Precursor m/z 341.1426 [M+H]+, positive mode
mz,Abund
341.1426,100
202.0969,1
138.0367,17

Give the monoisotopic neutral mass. 340.1358
Which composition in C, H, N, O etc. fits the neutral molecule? C18H20N4OS
Sum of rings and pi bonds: 11
Elucidated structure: c1ccc2oc(N3CCN(Cc4csc(C5CC5)n4)CC3)nc2c1
Instrument: Orbitrap ID-X
Energy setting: 20% (normalized)
